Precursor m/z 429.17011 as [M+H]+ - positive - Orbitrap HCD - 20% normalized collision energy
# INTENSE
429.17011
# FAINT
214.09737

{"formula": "C20H24N6O3S", "fragments": "214.09737 C12H12N3O+", "smiles": "COc1ccccc1-c1ccc(N2CC(N(C)S(=O)(=O)c3c(C)n[nH]c3C)C2)nn1"}
